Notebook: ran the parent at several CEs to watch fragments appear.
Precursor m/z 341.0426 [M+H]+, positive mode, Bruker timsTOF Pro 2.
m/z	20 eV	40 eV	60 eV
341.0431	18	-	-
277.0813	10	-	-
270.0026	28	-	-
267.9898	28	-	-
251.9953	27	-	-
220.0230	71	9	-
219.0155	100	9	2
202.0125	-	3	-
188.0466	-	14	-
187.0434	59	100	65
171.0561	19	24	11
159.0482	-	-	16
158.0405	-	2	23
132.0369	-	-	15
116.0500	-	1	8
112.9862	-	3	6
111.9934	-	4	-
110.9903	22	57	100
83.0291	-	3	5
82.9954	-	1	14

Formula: C14H13FN2O3S2
Smiles: O=C(Nc1ccc(F)c(S(=O)(=O)NC2CC2)c1)c1ccsc1
